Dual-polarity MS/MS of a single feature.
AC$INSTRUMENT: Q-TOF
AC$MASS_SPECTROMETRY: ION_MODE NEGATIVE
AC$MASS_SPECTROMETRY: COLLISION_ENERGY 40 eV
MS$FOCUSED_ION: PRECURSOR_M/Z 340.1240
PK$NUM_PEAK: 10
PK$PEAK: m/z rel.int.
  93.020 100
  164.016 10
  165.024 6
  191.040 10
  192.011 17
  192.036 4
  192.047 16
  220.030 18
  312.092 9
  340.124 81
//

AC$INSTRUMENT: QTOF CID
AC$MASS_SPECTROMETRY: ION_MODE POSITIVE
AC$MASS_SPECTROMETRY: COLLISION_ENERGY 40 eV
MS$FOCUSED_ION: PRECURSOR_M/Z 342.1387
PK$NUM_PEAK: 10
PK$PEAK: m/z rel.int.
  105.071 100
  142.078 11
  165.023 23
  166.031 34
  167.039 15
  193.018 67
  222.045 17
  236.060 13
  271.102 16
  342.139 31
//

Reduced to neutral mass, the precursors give 341.1313 from 340.1240 as [M-H]-; 341.1314 from 342.1387 as [M+H]+.
Formula	C17H19N5OS
Fragments	from the [M-H]- precursor, 312.092 C15H14N5OS-, 220.030 C8H6N5OS-, 192.036 C7H6N5S-, 192.011 C7H4N4OS-, 165.024 C6H5N4S-
Smiles	CCN(Cc1cccc(C)c1)C(=O)c1sc(-c2nnc[nH]2)nc1C
